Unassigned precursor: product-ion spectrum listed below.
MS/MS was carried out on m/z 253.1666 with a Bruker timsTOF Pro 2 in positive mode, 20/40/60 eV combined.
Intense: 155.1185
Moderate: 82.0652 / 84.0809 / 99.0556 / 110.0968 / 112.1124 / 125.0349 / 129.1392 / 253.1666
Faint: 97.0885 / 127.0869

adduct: [M+H]+
formula: C12H20N4O2
smiles: Cc1cc(NC(=O)NCC2CCN(CC)C2)no1
name: 3-[(1-ethylpyrrolidin-3-yl)methyl]-1-(5-methyl-1,2-oxazol-3-yl)urea
